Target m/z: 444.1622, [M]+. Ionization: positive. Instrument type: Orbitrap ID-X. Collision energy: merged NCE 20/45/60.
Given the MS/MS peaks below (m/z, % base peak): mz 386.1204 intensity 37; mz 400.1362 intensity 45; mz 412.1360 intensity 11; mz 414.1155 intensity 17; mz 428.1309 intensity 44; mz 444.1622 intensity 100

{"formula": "C27H23FNO4+", "smiles": "COc1ccc2c(Cc3ccccc3F)c3[n+](cc2c1OC)CCc1cc2c(cc1-3)OCO2"}
